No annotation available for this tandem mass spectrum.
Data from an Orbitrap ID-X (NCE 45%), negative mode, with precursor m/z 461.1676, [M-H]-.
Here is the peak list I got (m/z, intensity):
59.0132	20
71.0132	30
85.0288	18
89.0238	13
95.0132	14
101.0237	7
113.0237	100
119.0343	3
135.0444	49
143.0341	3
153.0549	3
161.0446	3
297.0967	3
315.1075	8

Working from [M-H]-: M = 461.1676 + 1.0073 = 462.1749 Da.
Within 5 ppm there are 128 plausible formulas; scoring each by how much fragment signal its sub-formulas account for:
C21H26N4O8 -0.4 ppm, 100%
C21H34O7S2 +0.6 ppm, 100%
C20H30O12 +2.5 ppm, 100%
Fragment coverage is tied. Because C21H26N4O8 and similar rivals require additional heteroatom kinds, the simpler C20H30O12 is chosen (+2.5 ppm; RDBE 6).
Observed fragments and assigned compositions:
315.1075 C14H19O8-, loss of an anhydro-deoxyhexose (C6H10O4)
135.0444 C8H7O2-, loss of C12H22O10
113.0237 C5H5O3-, loss of C15H24O9; hexuronic-acid or hexose ring fragment
101.0237 C4H5O3-, loss of C16H24O9
95.0132 C5H3O2-, loss of C15H26O10
89.0238 C3H5O3-, loss of C17H24O9
85.0288 C4H5O2-, loss of C16H24O10
71.0132 C3H3O2-, loss of C17H26O10
59.0132 C2H3O2-, loss of C18H26O10; acetate or sugar cross-ring ion
For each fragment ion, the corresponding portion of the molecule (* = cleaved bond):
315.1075 *OC1C(O)C(CO)OC(OCCc2ccc(O)c(O)c2)C1O
135.0444 *CCc1ccc(O)c(O)c1
101.0237 *OC(C)C(O)C(*)O
85.0288 *C(C)C(O)C(*)O
On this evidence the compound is Verbasoside (C20H30O12), SMILES CC1OC(OC2C(O)C(CO)OC(OCCc3ccc(O)c(O)c3)C2O)C(O)C(O)C1O.
Without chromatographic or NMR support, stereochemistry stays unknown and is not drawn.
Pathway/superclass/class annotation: Shikimates and Phenylpropanoids; Phenylethanoids (C6-C2); Phenylethanoids
Which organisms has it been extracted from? Rehmannia glutinosa, Barleria strigosa, among others
